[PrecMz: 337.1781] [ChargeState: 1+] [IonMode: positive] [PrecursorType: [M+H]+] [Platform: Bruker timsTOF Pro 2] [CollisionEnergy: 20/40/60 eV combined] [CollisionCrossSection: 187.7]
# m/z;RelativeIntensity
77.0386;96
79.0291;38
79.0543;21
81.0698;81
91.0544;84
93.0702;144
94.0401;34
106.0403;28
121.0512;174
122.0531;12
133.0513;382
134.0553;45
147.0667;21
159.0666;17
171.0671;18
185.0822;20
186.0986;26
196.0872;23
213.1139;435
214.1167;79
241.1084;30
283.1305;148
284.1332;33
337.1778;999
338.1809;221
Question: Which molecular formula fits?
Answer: C18H20N6O
Question: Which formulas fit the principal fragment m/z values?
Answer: 213.1139 C12H13N4+, 133.0513 C6H5N4+, 121.0512 C5H5N4+
Question: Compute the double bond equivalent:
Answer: 12
Question: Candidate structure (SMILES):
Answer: N#Cc1cncnc1N1CC2CCCC2(c2nc(CC3CC3)no2)C1
